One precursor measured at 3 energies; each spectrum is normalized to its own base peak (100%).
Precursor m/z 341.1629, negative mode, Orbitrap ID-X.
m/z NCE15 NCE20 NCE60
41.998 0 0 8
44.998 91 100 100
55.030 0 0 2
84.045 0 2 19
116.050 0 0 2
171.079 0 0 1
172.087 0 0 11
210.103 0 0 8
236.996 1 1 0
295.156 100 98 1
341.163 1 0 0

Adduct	[M+HCOO]-
Fragments	295.156 C17H19N4O-; 172.087 C10H10N3-; 84.045 C4H6NO-
Formula	C17H20N4O
Smiles	O=C(NC1CCc2nnc(Cc3ccccc3)n2C1)C1CC1
